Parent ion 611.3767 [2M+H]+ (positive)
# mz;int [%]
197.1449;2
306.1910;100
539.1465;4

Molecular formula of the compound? C15H23N5O2
Give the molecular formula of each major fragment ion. 306.1910 C15H24N5O2+
Instrument: Bruker timsTOF Pro 2
Which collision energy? 20 eV
